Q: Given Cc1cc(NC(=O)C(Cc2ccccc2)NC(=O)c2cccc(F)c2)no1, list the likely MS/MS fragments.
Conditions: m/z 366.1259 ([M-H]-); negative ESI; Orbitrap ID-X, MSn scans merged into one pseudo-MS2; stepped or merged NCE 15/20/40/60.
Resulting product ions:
# >30%
96.0199 176.0384 268.0766 324.1135
# 5-30%
41.0142 95.0299 97.0400 113.0267 133.0328 149.0276 177.0460 233.0594 366.1235
# <5%
41.9981 82.0168 281.1081
